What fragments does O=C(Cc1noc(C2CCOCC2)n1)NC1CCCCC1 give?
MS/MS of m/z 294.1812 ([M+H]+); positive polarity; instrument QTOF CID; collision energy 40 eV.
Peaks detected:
83.0502 : 21 (C5H7O+)
83.0866 : 9 (C6H11+)
85.0659 : 32 (C5H9O+)
100.0514 : 7 (C3H6N3O+)
113.0604 : 14
167.0824 : 24 (C8H11N2O2+)
169.0977 : 5 (C8H13N2O2+)
195.0772 : 100 (C9H11N2O3+)
